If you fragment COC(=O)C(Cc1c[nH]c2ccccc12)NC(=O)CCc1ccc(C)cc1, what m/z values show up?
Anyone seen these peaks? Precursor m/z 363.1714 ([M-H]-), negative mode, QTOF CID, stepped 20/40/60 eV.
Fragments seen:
- 97.017|29 "C4H3NO2-"
- 117.071|3 "C9H9-"
- 158.097|6 "C11H12N-"
- 174.092|11 "C11H12NO-"
- 202.087|100 "C12H12NO2-"
- 234.114|74 "C13H16NO3-"
- 363.171|11 "C22H23N2O3-"
Ion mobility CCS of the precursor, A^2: 185.6
